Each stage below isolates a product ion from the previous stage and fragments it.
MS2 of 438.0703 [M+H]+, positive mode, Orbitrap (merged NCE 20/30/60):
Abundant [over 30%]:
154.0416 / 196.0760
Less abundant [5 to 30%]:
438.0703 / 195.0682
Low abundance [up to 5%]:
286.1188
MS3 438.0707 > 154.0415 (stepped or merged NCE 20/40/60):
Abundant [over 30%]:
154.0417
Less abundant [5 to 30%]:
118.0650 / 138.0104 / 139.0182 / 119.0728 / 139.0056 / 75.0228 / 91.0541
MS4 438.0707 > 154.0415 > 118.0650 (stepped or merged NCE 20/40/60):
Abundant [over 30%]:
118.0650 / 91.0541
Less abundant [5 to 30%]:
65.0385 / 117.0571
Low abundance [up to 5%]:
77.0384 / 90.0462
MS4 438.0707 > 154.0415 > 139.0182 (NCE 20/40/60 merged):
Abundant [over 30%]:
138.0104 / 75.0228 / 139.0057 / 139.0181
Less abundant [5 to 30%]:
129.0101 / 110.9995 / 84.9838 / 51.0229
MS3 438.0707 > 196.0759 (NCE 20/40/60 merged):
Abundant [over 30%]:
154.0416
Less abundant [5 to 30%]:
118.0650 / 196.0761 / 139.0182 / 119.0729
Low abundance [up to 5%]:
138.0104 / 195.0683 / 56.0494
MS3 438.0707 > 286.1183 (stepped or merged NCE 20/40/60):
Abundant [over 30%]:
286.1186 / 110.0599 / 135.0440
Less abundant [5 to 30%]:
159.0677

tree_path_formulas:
C19H21ClN3O3S2+ -(C11H12N2O3S2)-> C8H9ClN+ -(ClH)-> C8H8N+
C19H21ClN3O3S2+ -(C11H12N2O3S2)-> C8H9ClN+ -(CH3)-> C7H6ClN+
1. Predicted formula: C19H20ClN3O3S2
2. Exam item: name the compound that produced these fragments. 1-(4-CHLOROPHENYL)-4-{[4-(3-ETHYL-1,2-OXAZOL-5-YL)THIOPHEN-2-YL]SULFONYL}PIPERAZINE
3. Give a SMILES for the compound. CCc1cc(-c2csc(S(=O)(=O)N3CCN(c4ccc(Cl)cc4)CC3)c2)on1
